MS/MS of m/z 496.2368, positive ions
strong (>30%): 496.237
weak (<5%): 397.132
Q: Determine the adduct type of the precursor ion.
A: [M+H]+
Q: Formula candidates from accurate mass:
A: C22H37F3N3O2PS (-0.2 ppm), C24H35FN3O5P (-0.6 ppm), C26H33N5O3S (-1.8 ppm), C16H38ClN5O10 (-2.4 ppm), C15H36ClF2N9O3S (-4.7 ppm); 105 CHNOPSFCl formulas within 5 ppm
Q: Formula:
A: C26H33N5O3S
Q: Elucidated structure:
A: CC1CCN(S(=O)(=O)c2ccc3c(ccn3CCC(=O)N3CCN(c4ccccn4)CC3)c2)CC1
Q: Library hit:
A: 3-{5-[(4-METHYLPIPERIDIN-1-YL)SULFONYL]-1H-INDOL-1-YL}-1-[4-(PYRIDIN-2-YL)PIPERAZIN-1-YL]PROPAN-1-ONE
Q: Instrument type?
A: Orbitrap ID-X
Q: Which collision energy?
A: NCE 20%
